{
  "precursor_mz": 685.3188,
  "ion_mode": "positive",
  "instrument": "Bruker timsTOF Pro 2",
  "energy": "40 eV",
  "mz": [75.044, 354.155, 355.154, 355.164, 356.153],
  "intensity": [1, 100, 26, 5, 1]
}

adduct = [2M+Na]+
formula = C16H21N5O3
smiles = COc1c(C(=O)N2CC3CCCC3(c3nc(C)no3)C2)cnn1C
